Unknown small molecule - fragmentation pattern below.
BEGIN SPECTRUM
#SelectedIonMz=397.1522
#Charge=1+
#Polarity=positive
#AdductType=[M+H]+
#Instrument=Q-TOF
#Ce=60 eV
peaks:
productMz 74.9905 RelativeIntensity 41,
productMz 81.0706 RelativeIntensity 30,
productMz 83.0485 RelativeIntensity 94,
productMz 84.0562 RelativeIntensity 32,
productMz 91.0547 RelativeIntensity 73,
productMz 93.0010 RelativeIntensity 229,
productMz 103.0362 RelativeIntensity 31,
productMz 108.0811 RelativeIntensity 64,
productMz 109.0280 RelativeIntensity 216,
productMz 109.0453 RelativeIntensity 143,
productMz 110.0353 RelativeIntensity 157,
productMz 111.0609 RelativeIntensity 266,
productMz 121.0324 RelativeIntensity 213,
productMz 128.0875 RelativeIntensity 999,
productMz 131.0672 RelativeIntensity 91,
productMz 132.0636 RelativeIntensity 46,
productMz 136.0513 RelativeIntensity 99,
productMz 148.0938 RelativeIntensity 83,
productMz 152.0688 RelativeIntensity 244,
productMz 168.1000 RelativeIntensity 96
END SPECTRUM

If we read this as [M+H]+, the neutral should be 397.1522 - 1.0073 = 396.1449 Da.
Elemental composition C15H23F3N4O3S (+1.6 ppm, RDBE 5), picked from 137 formulas within 10 ppm.
Going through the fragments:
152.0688 C6H9F3N+, loss of C9H15N3O3S
128.0875 C7H11FN+, loss of C8H13F2N3O3S
111.0609 C7H8F+, loss of C8H16F2N4O3S
110.0353 C4H4N3O+, loss of C11H20F3NO2S
93.0010 C2H5O2S+, loss of C13H19F3N4O
Annotated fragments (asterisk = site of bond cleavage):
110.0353 *C(=O)Nc1ccn(*)n1
93.0010 *S(=O)(=O)CC
The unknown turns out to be N-{1-[2-(ethanesulfonyl)ethyl]-1H-pyrazol-3-yl}-2,2-dimethyl-3-(trifluoromethyl)pyrrolidine-1-carboxamide; its formula is C15H23F3N4O3S and its SMILES is CCS(=O)(=O)CCn1ccc(NC(=O)N2CCC(C(F)(F)F)C2(C)C)n1.
Caveat: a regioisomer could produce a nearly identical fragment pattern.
